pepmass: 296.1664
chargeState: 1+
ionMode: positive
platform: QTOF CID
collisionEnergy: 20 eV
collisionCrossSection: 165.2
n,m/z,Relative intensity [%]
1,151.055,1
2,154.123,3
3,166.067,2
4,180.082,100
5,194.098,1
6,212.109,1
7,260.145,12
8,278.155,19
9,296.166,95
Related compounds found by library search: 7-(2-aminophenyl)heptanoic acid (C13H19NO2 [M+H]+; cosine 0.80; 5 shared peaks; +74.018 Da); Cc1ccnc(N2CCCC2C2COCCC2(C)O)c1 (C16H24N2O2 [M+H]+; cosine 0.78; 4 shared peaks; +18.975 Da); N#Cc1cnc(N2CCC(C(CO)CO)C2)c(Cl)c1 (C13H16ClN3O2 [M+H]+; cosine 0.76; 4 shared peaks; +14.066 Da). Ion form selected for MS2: [M+H]+. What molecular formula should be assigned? C16H22FNO3. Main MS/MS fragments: 278.155 C16H21FNO2+; 260.145 C16H19FNO+; 180.082 C10H11FNO+; 154.123 C9H16NO+. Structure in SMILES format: OC(CN1CCOc2cccc(F)c2C1)C1(O)CCCC1.
